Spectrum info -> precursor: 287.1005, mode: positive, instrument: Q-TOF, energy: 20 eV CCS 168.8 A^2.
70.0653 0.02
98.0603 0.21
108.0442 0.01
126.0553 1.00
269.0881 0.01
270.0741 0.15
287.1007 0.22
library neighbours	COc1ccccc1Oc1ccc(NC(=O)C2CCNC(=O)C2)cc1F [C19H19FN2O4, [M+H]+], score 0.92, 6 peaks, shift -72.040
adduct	[M+H]+
formula	C13H13F3N2O2
fragments	270.0741 C13H11F3NO2+; 126.0553 C6H8NO2+; 98.0603 C5H8NO+
smiles	O=C1CC(C(=O)Nc2cccc(C(F)(F)F)c2)CCN1
name	2-oxo-N-[3-(trifluoromethyl)phenyl]piperidine-4-carboxamide
